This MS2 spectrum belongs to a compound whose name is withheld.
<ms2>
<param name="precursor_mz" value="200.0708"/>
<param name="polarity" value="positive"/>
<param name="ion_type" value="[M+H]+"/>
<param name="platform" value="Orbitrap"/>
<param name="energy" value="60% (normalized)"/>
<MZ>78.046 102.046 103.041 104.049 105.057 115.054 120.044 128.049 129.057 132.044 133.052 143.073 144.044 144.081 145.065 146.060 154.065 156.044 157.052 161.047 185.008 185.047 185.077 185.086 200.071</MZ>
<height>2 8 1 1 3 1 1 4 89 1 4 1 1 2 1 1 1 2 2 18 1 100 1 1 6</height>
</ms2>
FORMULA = C12H9NO2
GROUPS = methoxy, benzene ring, pyridine, furan
SMILES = COc1c2ccccc2nc2occc12
NAME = Dictamnine
REPORTED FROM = Dictamnus dasycarpus, Ruta graveolens, Dictamnus albus and 56 more
